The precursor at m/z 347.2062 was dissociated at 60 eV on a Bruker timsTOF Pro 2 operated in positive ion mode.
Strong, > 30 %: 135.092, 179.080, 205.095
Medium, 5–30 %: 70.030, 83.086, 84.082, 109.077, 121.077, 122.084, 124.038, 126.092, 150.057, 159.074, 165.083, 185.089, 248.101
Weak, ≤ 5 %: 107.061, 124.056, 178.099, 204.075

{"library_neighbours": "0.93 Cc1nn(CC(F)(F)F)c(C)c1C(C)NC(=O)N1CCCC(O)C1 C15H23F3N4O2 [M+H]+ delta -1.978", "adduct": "[M+H]+", "candidate_formulas": "C16H25F3N4O (+2.5 ppm), C18H34O2S2 (-3.2 ppm), C18H31FO3S (+3.3 ppm), C10H27FN6O6 (+3.8 ppm), C13H29F3N4OS (-7.2 ppm); 31 CHNOPSFCl formulas within 10 ppm", "formula": "C16H25F3N4O", "fragments": "248.101 C10H13F3N3O+, 205.095 C9H12F3N2+, 179.080 C7H10F3N2+, 122.084 C7H10N2+, 84.082 C5H10N+", "smiles": "Cc1nn(CC(F)(F)F)c(C)c1C(C)NC(=O)N1CCCC1(C)C"}
